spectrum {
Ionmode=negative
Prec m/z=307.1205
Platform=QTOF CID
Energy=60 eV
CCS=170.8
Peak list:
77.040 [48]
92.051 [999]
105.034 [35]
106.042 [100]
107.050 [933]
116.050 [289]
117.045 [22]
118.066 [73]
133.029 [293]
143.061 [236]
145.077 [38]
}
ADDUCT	[M-H]-
CANDIDATE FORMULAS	C17H16N4O2 (+1.5 ppm), C14H17FN4O3 (-2.2 ppm), C9H20F4N4OS (-5.3 ppm), C10H21FN6S2 (+8.0 ppm), C14H20N4O2S (-9.5 ppm); 35 CHNOPSFCl formulas within 10 ppm
FORMULA	C17H16N4O2
FRAGMENTS	133.029 C8H5O2-; 116.050 C8H6N-; 107.050 C7H7O-
GROUPS	amide, phenol, benzene ring
NAME	2-(2-hydroxyphenyl)-N-[(1-phenyl-1H-1,2,3-triazol-4-yl)methyl]acetamide
SMILES	O=C(Cc1ccccc1O)NCc1cn(-c2ccccc2)nn1
